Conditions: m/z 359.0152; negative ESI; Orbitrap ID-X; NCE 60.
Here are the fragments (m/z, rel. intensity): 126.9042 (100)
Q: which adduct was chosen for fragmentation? [M-H]-
Molecular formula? C14H17IO3
2D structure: c1(O)cc(C(C2CC2)C(C)C(=O)OC)ccc1I
